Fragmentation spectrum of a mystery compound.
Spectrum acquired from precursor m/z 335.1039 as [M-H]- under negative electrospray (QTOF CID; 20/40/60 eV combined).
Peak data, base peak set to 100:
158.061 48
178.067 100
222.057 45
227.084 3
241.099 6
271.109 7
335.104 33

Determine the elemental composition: C16H17FN2O5. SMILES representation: O=C(O)C1COCCN1C(=O)c1cc(N2CCCC2=O)ccc1F.
